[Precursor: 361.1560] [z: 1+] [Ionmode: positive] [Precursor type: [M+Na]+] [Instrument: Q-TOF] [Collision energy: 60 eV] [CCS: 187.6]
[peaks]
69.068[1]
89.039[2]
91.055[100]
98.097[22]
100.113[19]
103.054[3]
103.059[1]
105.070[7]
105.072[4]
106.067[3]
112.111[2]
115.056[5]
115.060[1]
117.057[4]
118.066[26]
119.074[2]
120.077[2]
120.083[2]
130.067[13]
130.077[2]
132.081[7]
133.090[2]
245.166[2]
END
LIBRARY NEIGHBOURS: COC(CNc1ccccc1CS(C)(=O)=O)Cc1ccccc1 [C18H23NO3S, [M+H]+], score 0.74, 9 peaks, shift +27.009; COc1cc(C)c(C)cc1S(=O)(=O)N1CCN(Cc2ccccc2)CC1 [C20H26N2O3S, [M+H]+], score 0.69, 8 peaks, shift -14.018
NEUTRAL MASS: 338.1664
FORMULA: C17H26N2O3S
PRECURSOR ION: C17H26N2NaO3S+
FRAGMENTS: 132.081 C9H10N+; 118.066 C8H8N+; 106.067 C7H8N+; 105.070 C8H9+; 100.113 C6H14N+; 98.097 C6H12N+; 91.055 C7H7+
DIAGNOSTIC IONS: 91.055 = benzyl/tropylium
SMILES: C1C(C)CCCN1C(=O)CNC(CS(C)(=O)=O)c1ccccc1
